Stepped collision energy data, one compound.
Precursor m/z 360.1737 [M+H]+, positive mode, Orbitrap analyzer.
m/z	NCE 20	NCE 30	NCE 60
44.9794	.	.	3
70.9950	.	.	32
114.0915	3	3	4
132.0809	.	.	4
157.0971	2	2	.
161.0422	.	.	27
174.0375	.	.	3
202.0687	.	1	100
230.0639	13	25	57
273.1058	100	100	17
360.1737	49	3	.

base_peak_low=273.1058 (C15H17N2OS+); base_peak_high=202.0687 (C12H12NS+)
Q: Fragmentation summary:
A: 273.1058 C15H17N2OS+, 230.0639 C13H12NOS+, 202.0687 C12H12NS+
Q: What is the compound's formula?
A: C19H25N3O2S
Q: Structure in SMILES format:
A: CCc1ccc(-c2nc(C)c(C(=O)NCCN3CCOCC3)s2)cc1
